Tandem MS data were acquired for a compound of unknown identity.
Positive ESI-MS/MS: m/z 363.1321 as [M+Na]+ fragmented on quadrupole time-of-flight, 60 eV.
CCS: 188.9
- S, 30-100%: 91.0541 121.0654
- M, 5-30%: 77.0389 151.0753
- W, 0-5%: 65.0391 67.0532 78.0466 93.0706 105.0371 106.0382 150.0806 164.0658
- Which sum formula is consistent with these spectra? C19H20N2O4
- Propose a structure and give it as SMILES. COc1ccc(CN(C)C(=O)COc2ccccc2C#N)c(OC)c1
